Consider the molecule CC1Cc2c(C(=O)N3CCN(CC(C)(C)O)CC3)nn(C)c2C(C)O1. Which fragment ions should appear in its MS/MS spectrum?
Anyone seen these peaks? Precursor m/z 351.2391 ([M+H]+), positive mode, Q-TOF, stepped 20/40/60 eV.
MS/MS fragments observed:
**strong [> 30 %]** 149.072 [C8H9N2O+]; 193.098 [C10H13N2O2+]; 351.240 [C18H31N4O3+]
**medium [5–30 %]** 236.140 [C12H18N3O2+]; 262.155 [C14H20N3O2+]; 290.187 [C16H24N3O2+]; 333.229 [C18H29N4O2+]
**weak [≤ 5 %]** 80.050 [C5H6N+]; 94.065 [C6H8N+]; 141.139 [C8H17N2+]; 148.087 [C8H10N3+]; 192.114 [C10H14N3O+]; 218.129 [C12H16N3O+]
Collision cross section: 195.0
